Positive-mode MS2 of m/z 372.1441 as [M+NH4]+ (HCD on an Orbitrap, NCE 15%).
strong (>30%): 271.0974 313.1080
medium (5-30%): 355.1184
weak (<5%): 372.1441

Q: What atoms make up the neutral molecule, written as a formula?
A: C20H18O6
Q: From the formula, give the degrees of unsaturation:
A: 12
Q: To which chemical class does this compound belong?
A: Phenylpropanoids and polyketides > Stilbenes
Q: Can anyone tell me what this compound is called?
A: triacetylresveratrol
Q: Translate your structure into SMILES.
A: CC(=O)Oc1ccc(C=Cc2cc(OC(C)=O)cc(OC(C)=O)c2)cc1
